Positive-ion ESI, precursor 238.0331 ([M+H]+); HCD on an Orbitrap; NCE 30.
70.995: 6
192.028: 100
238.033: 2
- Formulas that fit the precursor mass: C11H8FNO2S (-0.7 ppm), C5H7F4NO5 (-0.9 ppm), C8H6F3NO4 (+3.9 ppm), C5H11Cl2F2N3O (+4.6 ppm); 8 CHNOPSFCl formulas within 5 ppm
- what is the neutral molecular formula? C11H8FNO2S
- Label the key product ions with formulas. 192.028 C10H7FNS+
- Putative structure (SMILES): c1(-c2ccccc2F)nc(CC(=O)O)cs1
